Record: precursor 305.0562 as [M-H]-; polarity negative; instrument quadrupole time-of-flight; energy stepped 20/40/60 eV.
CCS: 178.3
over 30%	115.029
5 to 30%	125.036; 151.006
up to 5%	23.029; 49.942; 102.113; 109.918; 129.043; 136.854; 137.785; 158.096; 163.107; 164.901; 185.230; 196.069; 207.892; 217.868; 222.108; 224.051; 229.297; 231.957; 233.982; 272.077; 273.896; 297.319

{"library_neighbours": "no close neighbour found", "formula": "C12H11ClN6O2", "fragments": "125.036 C5H5N2O2-", "smiles": "C(=O)(NC1CNC(=O)C1)c1ccc(-n2cnnn2)cc1Cl", "name": "2-chloro-N-(5-oxopyrrolidin-3-yl)-4-(1H-1,2,3,4-tetrazol-1-yl)benzamide"}
